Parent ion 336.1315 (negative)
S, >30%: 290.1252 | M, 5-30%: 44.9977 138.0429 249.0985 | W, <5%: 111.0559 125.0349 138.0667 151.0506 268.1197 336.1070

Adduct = [M+HCOO]-
Formula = C13H17N5O3
Fragments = 290.1252 C13H16N5O3-; 249.0985 C11H13N4O3-
Neutral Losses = CH2O2 (formic acid from the adduct) to 290.1252
Smiles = Cc1noc(C)c1NC(=O)Cn1nc2n(c1=O)CCCC2
Instrument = Orbitrap ID-X
Collision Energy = NCE 15%
